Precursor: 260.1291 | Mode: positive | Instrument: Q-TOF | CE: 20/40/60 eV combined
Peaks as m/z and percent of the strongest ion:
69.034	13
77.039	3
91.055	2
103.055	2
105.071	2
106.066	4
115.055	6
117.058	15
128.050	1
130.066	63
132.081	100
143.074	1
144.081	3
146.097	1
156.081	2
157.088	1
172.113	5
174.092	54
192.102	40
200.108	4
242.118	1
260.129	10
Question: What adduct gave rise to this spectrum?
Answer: [M+H]+
Question: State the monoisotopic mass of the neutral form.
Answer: 259.1208
Question: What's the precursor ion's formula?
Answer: C15H18NO3+
Question: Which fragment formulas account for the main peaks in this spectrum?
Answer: 174.092 C11H12NO+, 132.081 C9H10N+, 130.066 C9H8N+
Question: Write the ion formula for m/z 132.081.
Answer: C9H10N+
Question: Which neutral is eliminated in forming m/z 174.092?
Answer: C4H6O2
Question: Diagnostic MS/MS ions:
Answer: 77.039 = phenyl
Question: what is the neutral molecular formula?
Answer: C15H17NO3
Question: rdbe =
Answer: 8
Question: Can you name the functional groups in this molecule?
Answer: carboxylic acid, amide, benzene ring
Question: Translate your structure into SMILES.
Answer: O=C(O)CC1CCN(C(=O)C2CC2)c2ccccc21
